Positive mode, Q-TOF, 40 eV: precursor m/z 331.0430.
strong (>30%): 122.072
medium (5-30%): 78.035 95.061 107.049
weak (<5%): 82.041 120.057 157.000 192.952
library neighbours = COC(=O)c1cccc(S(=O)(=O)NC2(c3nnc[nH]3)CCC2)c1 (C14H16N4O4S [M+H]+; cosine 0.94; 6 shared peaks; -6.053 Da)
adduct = [M+H]+
candidate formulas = C12H18Cl2FO3P (+0.8 ppm), C12H12ClFN4O2S (+1.1 ppm), C7H13Cl2FN8S (+3.7 ppm); 113 CHNOPSFCl formulas within 10 ppm
formula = C12H12ClFN4O2S
smiles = O=S(=O)(NC1(c2nnc[nH]2)CCC1)c1ccc(F)cc1Cl
